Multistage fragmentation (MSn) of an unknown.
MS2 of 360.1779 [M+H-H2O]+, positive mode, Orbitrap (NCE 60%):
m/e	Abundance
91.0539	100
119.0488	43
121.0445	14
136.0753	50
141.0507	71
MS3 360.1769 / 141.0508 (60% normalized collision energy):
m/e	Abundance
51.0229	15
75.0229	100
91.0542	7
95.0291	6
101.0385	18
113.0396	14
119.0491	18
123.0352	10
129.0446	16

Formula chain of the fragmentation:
C21H24F2NO2+, minus C13H17NO2 gives C8H7F2+
Formula: C21H25F2NO3
Smiles: CC(C)Oc1ccc(C(O)CNC(=O)CC(C)c2ccc(F)cc2F)cc1
